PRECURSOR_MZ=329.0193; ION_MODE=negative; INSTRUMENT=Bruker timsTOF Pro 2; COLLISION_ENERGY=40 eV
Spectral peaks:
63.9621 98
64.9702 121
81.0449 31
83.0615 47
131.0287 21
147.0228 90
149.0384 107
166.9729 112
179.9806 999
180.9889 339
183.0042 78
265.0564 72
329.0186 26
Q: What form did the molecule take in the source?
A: [M-H]-
Q: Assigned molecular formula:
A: C13H15ClN2O2S2
Q: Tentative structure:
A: Cc1sc2ccc(Cl)cc2c1S(=O)(=O)NC1CCNC1
Q: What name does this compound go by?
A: 5-chloro-2-methyl-N-(pyrrolidin-3-yl)-1-benzothiophene-3-sulfonamide
